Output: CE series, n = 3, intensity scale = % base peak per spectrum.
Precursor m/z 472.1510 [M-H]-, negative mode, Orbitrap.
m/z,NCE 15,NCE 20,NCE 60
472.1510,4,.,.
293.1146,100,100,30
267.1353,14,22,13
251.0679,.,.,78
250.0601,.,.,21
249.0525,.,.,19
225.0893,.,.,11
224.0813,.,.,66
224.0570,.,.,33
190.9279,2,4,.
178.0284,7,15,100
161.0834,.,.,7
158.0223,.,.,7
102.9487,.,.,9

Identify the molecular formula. C22H19F4N7O. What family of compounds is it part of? Pyrazoles. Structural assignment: n1(C(C)C)nc(-c2ccc(NC(=O)Nc3cc(C(F)(F)F)ccc3F)cc2)c2c(N)ncnc21. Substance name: AD80.
